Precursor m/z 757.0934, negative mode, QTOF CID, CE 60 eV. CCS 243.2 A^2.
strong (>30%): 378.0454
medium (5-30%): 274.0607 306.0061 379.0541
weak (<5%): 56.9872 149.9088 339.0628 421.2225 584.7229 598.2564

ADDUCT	[2M-H]-
FORMULA	C15H14ClN5O3S
